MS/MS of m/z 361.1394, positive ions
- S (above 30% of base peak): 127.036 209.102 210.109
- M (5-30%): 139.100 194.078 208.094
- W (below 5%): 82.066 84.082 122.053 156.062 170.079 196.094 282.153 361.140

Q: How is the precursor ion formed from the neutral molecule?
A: [M+H]+
Q: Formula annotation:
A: C16H22F2N2O3S
Q: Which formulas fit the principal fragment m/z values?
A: 210.109 C12H14F2N+; 208.094 C12H12F2N+; 194.078 C11H10F2N+; 139.100 C8H13NO+; 127.036 C7H5F2+
Q: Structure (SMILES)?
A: CC(C(=O)NC1CCCN(Cc2c(F)cccc2F)C1)S(C)(=O)=O
Q: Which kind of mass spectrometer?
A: Bruker timsTOF Pro 2
Q: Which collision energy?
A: 40 eV
Q: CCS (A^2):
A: 179.3
